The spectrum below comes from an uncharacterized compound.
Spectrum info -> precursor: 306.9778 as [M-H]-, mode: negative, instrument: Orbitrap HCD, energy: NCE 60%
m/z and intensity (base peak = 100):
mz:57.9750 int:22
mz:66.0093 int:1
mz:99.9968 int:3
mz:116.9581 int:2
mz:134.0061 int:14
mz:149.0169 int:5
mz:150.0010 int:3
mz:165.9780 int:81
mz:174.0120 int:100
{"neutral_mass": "307.9860", "precursor_ion": "C11H7N4OS3-", "fragments": "165.9780 C7H4NS2-, 134.0061 C7H4NS-, 57.9750 CNS-", "formula": "C11H8N4OS3", "groups": "amide; thioether; benzene ring; thiazole", "smiles": "O=C(CSc1nc2ccccc2s1)Nc1nncs1"}
